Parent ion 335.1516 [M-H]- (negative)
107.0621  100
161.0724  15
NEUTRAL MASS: 336.1586
FORMULA: C19H20N4O2
RDBE: 12
SMILES: Cc1ccc(NC(=O)CCNC(=O)c2cn(C)c3ccccc23)nc1
INSTRUMENT: Bruker timsTOF Pro 2
COLLISION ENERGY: 40 eV
CCS: 185.0
